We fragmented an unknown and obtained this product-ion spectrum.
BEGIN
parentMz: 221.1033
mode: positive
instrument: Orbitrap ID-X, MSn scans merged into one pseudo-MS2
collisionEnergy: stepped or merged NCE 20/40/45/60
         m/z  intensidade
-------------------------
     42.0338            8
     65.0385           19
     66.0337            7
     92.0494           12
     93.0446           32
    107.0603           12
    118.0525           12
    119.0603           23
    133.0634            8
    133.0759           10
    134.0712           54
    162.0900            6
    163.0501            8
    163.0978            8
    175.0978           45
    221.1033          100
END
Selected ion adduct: [M+H]+
Which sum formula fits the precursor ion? C10H13N4O2+
From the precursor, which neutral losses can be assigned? CH2O2 (formic acid (or H2O + CO)) to 175.0978
Which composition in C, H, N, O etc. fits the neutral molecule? C10H12N4O2
List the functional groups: carboxylic acid, pyrazole
Putative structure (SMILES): Cc1nn(C)cc1-c1ccn(CC(=O)O)n1
